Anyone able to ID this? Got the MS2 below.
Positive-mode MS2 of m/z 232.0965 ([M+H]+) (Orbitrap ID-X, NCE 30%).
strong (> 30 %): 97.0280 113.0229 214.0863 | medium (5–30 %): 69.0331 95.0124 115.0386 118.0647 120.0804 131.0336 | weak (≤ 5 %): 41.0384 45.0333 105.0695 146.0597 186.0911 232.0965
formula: C13H13NO3
smiles: O=C(O)C1(C(=O)N2Cc3ccccc3C2)CC1
